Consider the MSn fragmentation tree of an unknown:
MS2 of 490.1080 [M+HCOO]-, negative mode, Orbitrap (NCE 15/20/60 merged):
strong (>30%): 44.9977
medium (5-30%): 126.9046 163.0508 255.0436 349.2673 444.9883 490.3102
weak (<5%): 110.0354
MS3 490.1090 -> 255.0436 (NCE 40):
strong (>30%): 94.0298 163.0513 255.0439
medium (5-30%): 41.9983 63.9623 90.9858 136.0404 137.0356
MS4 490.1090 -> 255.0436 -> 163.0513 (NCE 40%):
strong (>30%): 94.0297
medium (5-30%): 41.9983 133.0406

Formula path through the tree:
C22H21FN3O7S- -(C12H10FNO3)-> C10H11N2O4S- -(C2H4O2S)-> C8H7N2O2-
1. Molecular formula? C21H20FN3O5S
2. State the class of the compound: Pyridines and derivatives / Pyridinecarboxylic acids and derivatives
3. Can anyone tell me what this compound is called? Basmisanil
4. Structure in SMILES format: Cc1onc(-c2ccc(F)cc2)c1COc1ccc(C(=O)N2CCS(=O)(=O)CC2)cn1
